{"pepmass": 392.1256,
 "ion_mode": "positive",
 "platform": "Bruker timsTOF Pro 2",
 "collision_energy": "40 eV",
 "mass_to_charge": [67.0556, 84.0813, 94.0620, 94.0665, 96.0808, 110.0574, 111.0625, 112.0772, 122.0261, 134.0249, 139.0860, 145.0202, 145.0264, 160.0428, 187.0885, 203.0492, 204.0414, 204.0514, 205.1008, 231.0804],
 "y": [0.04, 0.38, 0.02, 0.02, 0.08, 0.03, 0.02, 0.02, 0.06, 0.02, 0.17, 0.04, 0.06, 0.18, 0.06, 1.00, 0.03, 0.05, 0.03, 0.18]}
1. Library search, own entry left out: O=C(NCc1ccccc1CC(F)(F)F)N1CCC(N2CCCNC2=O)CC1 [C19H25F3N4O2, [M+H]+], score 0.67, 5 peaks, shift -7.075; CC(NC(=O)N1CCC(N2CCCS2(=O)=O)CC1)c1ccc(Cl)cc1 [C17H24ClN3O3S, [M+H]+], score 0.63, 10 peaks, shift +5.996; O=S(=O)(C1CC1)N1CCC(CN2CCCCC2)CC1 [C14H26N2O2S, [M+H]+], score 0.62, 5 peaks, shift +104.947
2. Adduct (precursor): [M+H]+
3. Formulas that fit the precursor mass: C16H20F3N3O3S (+1.5 ppm), C13H27ClFN3O3S2 (+4.3 ppm), C13H24F2NO8P (-6.2 ppm); 140 CHNOPSFCl formulas within 10 ppm
4. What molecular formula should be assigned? C16H20F3N3O3S
5. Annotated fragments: 231.0804 C9H15N2O3S+; 160.0428 C6H10NO2S+; 139.0860 C7H11N2O+; 96.0808 C6H10N+; 84.0813 C5H10N+
6. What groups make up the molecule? sulfonamide, urea, benzene ring, piperidine, aryl fluoride
7. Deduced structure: O=C(NCc1c(F)cc(F)cc1F)N1CCC(N2CCCS2(=O)=O)CC1
